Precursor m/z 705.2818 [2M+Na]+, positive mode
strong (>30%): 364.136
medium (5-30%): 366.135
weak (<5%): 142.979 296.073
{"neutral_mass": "341.1461", "formula": "C17H24FNO3S", "instrument": "Bruker timsTOF Pro 2", "collision_energy": "stepped 20/40/60 eV", "ccs": "247.6"}
